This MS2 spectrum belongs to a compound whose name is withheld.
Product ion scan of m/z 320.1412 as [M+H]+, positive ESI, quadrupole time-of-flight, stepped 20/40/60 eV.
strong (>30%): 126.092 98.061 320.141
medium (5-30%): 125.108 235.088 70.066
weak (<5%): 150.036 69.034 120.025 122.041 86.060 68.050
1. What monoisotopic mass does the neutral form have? 319.1332
2. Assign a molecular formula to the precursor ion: C16H19FN3O3+
3. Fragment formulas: 126.092 C7H12NO+; 125.108 C7H13N2+; 98.061 C5H8NO+
4. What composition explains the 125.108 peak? C7H13N2+
5. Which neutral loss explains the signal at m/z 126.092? C9H7FN2O2
6. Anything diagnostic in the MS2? 70.066 = pyrrolinium (proline/pyrrolidine immonium)
7. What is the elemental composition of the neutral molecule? C16H18FN3O3
8. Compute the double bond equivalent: 9
9. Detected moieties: amide, lactam, nitrile, benzene ring, aryl fluoride
10. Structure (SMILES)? N#Cc1ccc(OCC(=O)NCCCN2CCCC2=O)cc1F
